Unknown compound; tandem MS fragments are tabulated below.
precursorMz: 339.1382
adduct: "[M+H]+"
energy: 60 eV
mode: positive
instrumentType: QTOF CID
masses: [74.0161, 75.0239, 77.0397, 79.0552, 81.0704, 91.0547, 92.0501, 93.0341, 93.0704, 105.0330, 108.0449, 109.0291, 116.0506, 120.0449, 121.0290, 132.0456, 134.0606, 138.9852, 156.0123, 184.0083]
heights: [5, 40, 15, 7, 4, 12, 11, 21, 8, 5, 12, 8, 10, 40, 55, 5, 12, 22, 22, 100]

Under [M+H]+, neutral M equals 339.1382 - 1.0073 = 338.1309 Da.
Only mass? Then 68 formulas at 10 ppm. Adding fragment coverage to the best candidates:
C15H20FN4O2P +0.4 ppm, 100%
C16H22N2O4S +2.6 ppm, 100%
C14H19FN6OS -4.7 ppm, 98%
C10H23N6O3PS +5.7 ppm, 96%
Tie-break: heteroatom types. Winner C16H22N2O4S (+2.6 ppm, RDBE 7); runner-up C15H20FN4O2P needs more element kinds.
Peak-by-peak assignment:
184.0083 C7H6NO3S+, loss of C9H17NO
156.0123 C6H6NO2S+, loss of C10H17NO2
138.9852 C6H3O2S+, loss of C10H20N2O2
120.0449 C7H6NO+, loss of C9H17NO3S
75.0239 C6H3+, loss of C10H20N2O4S
Cleaved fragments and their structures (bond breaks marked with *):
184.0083 *C(=O)c1ccc(S(N)(=O)=O)cc1
156.0123 *c1ccc(S(N)(=O)=O)cc1
138.9852 *c1ccc(S(*)(=O)=O)cc1
75.0239 *c1ccc(*)cc1
Compound: C1CC2(CCO1)CCN(C(=O)c1ccc(S(N)(=O)=O)cc1)C2C; Formula: C16H22N2O4S
